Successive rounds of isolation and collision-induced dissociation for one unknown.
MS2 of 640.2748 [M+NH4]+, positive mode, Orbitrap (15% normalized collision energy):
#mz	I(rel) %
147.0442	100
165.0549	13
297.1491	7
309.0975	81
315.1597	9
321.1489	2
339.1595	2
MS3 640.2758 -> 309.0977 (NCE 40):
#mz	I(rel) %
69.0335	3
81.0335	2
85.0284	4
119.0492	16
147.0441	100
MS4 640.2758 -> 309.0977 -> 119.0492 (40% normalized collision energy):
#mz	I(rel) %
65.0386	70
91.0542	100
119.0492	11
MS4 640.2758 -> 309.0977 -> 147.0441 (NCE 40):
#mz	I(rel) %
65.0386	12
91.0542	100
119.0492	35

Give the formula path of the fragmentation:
C34H42NO11+ -(C19H25NO4)-> C15H17O7+ -(C7H10O6)-> C8H7O+
C34H42NO11+ -(C19H25NO4)-> C15H17O7+ -(C6H10O5)-> C9H7O2+
Formula	C34H38O11
Class	Diarylheptanoids / Linear diarylheptanoids
Smiles	O=C(CCc1ccc(O)cc1)CC(CCc1ccc(O)cc1)OC1OC(COC(=O)C=Cc2ccc(O)cc2)C(O)C(O)C1O
